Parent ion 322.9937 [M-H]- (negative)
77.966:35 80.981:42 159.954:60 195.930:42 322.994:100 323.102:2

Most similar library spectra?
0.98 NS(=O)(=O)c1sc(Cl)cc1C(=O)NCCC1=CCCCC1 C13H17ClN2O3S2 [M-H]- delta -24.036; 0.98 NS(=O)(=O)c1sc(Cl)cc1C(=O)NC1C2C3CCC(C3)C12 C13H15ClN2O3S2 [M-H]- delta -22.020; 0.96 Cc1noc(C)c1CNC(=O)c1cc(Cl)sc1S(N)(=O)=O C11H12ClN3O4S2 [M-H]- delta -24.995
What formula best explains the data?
C10H13ClN2O4S2
Give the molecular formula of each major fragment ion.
195.930 C4H3ClNO2S2-, 159.954 C4H2NO2S2-, 80.981 C4HS-
Anyone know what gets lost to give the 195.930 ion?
C6H9NO2
Propose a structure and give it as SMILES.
O=S(N)(=O)c1sc(Cl)cc1C(=O)NCC1CCCO1
Which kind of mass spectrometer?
Bruker timsTOF Pro 2
CE:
stepped 20/40/60 eV
Collision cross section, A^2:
164.9
